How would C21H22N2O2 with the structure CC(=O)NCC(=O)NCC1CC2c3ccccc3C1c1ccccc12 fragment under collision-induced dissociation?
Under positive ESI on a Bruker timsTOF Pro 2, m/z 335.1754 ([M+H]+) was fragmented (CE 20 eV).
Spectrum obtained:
{"x": [100.0395, 178.0782, 219.1177, 236.1439, 293.1657, 317.1651, 335.1768], "relInt": [3, 4, 27, 100, 58, 3, 16], "annotation": ["C4H6NO2+", "C14H10+", "C17H15+", "C17H18N+", "C19H21N2O+", "C21H21N2O+", "C21H23N2O2+"]}
CCS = 181.8
